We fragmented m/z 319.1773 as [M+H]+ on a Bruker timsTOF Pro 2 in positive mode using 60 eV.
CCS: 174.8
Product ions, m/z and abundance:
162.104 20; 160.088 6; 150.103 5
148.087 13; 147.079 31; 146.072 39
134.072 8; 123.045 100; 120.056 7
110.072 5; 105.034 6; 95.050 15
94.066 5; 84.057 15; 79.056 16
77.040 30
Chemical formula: C16H22N4O3
Moieties: amide; alcohol; furan
What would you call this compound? 3-ethyl-N-{[(1R,2R,4S)-2-hydroxy-4-(4-methyl-4H-1,2,4-triazol-3-yl)cyclopentyl]methyl}furan-2-carboxamide
Enter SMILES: c1cc(CC)c(C(=O)NCC2CC(c3nncn3C)CC2O)o1
